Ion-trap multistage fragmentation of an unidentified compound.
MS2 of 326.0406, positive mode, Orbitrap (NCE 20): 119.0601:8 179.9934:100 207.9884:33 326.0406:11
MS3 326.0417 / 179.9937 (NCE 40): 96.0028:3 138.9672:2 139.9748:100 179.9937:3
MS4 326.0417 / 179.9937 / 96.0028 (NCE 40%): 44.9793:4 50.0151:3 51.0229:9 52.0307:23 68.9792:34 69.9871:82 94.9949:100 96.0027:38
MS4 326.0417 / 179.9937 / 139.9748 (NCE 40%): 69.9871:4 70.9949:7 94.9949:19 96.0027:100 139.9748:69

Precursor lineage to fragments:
C16H12N3OS2+, minus C8H6N2O gives C8H6NS2+, minus C2H2N gives C6H4S2+
{"adduct": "[M+H]+", "formula": "C16H11N3OS2", "smiles": "c1ccc(-c2noc(Cc3nc(-c4cccs4)cs3)n2)cc1"}
